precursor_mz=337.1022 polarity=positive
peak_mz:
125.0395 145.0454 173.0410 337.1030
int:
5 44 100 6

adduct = [M+H]+
neutral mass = 336.0944
formula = C16H17FN2O3S
precursor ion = C16H18FN2O3S+
fragments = 145.0454 C10H6F+
smiles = O=S(N)(=O)C1CCCN(C(=O)c2ccc(F)c3ccccc23)C1
name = 1-(4-fluoronaphthalene-1-carbonyl)piperidine-3-sulfonamide
instrument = Bruker timsTOF Pro 2
collision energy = stepped 20/40/60 eV
ccs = 171.2
